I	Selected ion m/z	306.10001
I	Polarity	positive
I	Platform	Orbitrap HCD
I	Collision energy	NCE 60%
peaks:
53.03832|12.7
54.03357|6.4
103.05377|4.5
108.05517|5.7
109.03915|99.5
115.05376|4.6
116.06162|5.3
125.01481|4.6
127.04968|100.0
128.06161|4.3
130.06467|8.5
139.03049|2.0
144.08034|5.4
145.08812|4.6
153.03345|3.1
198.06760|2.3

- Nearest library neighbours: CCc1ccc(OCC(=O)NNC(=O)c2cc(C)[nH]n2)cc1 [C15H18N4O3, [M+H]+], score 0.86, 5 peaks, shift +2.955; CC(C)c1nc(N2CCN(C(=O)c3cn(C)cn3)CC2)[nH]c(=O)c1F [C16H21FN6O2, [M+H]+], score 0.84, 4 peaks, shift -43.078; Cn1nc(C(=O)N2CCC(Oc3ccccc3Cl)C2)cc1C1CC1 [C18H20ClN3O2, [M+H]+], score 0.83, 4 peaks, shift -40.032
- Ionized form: [M+H]+
- Candidate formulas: C10H21F2NO3S2 (-1.2 ppm), C15H16ClN3O2 (-1.2 ppm), C12H17ClFN3O3 (-5.0 ppm); 22 CHNOPSFCl formulas within 5 ppm
- State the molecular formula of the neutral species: C15H16ClN3O2
- Which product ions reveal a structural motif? 125.01481 = chlorobenzyl
- Moieties: amide; benzene ring; morpholine; pyrazole; aryl chloride
- Elucidated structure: C1CN(C(=O)c2cc(C)[nH]n2)CC(c2ccc(Cl)cc2)O1
